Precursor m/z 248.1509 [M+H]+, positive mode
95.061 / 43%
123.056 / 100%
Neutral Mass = 247.1433
Formula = C12H17N5O
Fragments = 123.056 C6H7N2O+; 95.061 C5H7N2+
Smiles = Cc1c(C(=O)N(C)Cc2cnn(C)c2)cnn1C
Name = N,1,5-trimethyl-N-[(1-methyl-1H-pyrazol-4-yl)methyl]-1H-pyrazole-4-carboxamide
Instrument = Bruker timsTOF Pro 2
Collision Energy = 20 eV
